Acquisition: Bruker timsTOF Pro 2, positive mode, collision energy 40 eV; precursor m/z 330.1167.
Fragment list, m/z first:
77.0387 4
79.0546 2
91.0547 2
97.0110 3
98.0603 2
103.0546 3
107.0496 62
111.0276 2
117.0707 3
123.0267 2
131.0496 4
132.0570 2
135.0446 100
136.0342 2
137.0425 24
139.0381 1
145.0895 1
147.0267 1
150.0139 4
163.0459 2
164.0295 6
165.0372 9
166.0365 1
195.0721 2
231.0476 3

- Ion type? [M+H]+
- From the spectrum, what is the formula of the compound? C18H19NO3S
- What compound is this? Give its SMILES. Cc1ccsc1C1CC1C(=O)N(C)Cc1ccc(C(=O)O)cc1
